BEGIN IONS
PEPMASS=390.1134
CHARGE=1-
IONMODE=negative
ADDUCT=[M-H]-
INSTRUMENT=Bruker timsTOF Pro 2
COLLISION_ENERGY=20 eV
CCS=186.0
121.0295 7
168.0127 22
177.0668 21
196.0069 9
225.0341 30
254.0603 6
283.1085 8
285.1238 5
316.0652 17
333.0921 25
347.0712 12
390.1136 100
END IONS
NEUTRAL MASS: 391.1202
CANDIDATE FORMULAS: C18H21N3O5S (+1.2 ppm), C13H28Cl2N3O4P (+3.1 ppm), C11H24ClF2N7S2 (+4.0 ppm), C15H19F2N3O7 (+4.0 ppm); 134 CHNOPSFCl formulas within 10 ppm
FORMULA: C18H21N3O5S
FRAGMENTS: 333.0921 C16H17N2O4S-, 225.0341 C9H9N2O3S-, 168.0127 C7H6NO2S-
GROUPS: sulfonamide; urea; benzene ring
SMILES: CNS(=O)(=O)c1ccc(CNC(=O)N(C)Cc2ccc3c(c2)OCO3)cc1
